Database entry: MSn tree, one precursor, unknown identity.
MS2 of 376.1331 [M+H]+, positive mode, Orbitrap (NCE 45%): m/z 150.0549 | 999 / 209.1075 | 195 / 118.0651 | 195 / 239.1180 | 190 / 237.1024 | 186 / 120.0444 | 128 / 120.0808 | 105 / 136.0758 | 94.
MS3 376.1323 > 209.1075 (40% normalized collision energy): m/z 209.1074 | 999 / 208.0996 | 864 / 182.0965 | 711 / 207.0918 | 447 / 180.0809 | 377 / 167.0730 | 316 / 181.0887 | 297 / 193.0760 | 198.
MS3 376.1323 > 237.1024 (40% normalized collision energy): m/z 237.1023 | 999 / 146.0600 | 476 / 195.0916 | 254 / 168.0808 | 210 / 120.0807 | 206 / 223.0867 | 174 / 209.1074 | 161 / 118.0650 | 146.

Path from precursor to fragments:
C18H22N3O4S+ -(C4H9NO4S)-> C14H13N2+
C18H22N3O4S+ -(C3H9NO3S)-> C15H13N2O+
{"formula": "C18H21N3O4S", "smiles": "c1(CC(=O)N2CCc3ccc(S(=O)(=O)NCC)cc32)ccc(OC)cn1", "name": "N-ethyl-1-[2-(5-methoxypyridin-2-yl)acetyl]-2,3-dihydro-1H-indole-6-sulfonamide"}
